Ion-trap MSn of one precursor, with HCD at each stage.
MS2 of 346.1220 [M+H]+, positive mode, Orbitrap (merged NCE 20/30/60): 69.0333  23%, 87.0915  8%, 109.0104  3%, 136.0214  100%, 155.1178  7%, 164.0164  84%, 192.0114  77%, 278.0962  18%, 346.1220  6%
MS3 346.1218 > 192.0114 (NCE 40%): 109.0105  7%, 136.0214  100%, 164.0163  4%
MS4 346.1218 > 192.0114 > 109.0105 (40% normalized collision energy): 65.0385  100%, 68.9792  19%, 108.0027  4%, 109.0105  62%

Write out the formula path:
C17H20N3O3S+ -(C8H14N2O)-> C9H6NO2S+
Give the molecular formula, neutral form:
C17H19N3O3S
Molecular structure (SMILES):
O=C(Cn1c(=O)sc2ccccc21)N1CCN(C(=O)C2CC2)CC1
